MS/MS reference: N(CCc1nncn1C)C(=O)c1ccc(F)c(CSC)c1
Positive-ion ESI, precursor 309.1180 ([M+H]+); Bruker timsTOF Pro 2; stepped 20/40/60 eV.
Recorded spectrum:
> '107.0294': 11 = C7H4F+
> '108.0372': 29 = C7H5F+
> '110.0717': 100 = C5H8N3+
> '136.0323': 24
> '183.0280': 33 = C9H8FOS+
> '211.0425': 7
> '261.1158': 4 = C13H17N4S+
> '291.1079': 8 = C14H16FN4S+
> '309.1185': 38 = C14H18FN4OS+
CCS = 177.3
